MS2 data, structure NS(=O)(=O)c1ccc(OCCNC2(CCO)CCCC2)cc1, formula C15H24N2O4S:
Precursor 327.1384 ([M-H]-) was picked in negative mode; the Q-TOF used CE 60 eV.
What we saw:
# m/z I(rel)
77.966 0.49
79.983 0.08
93.034 0.17
93.037 0.08
107.038 1.00
108.023 0.06
171.000 0.04
172.008 0.04
Ion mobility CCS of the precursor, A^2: 176.4
